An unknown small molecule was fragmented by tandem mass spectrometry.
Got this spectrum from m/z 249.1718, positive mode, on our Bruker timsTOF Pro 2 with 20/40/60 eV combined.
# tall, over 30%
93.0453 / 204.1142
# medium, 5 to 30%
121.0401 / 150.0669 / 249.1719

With [M+H]+ as the ion type, we get M = 249.1718 - 1.0073 = 248.1645.
Against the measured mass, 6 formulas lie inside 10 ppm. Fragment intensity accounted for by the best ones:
C13H20N4O +3.3 ppm, 100%
C13H28S2 +5.2 ppm, 0%
C12H24O5 +8.7 ppm, 0%
Discriminating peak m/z 204.1142: C13H20N4O explains as C11H14N3O+; C13H28S2 has no candidate.
Top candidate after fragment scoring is C13H20N4O at +3.3 ppm with RDBE 6.
The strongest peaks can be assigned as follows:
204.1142 C11H14N3O+, loss of dimethylamine or ethylamine (C2H7N)
150.0669 C7H8N3O+, loss of C6H13N
121.0401 C6H5N2O+, loss of C7H16N2
93.0453 C5H5N2+, loss of C8H16N2O
Explained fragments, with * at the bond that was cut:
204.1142 *C1CCCN(C(=O)c2cccc(N)n2)C1
121.0401 *C(=O)c1cccc(N)n1
93.0453 *c1cccc(N)n1
Final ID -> CN(C)C1CCCN(C(=O)c2cccc(N)n2)C1 | C13H20N4O
